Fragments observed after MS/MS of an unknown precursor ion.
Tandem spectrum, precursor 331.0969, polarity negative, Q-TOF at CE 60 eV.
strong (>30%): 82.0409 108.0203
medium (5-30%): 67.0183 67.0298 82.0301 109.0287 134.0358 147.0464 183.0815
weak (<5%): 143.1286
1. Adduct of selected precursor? [M-H]-
2. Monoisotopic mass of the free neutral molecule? 332.1040
3. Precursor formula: C16H16ClN4O2-
4. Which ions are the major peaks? 134.0358 C6H4N3O-; 108.0203 C4H2N3O-; 82.0409 C3H4N3-; 67.0298 C3H3N2-; 67.0183 C4H3O-
5. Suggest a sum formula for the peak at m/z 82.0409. C3H4N3-
6. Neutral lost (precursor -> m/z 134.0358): C10H12ClNO
7. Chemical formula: C16H17ClN4O2
8. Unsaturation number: 10
9. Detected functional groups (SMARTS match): amide; benzene ring; pyrrolidine; pyrazole; aryl chloride
10. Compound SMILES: Cc1ccc(C(=O)N2CCC(C(=O)Nc3cn[nH]c3)C2)c(Cl)c1
11. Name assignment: 1-(2-chloro-4-methylbenzoyl)-N-(1H-pyrazol-4-yl)pyrrolidine-3-carboxamide
